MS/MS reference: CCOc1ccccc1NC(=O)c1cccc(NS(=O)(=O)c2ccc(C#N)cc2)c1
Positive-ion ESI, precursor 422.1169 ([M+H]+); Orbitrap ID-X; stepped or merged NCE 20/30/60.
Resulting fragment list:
mz | abundance
91.041 | 0.31
119.036 | 0.39
130.040 | 0.03
150.001 | 0.14
165.996 | 0.05
285.033 | 1.00
422.117 | 0.07
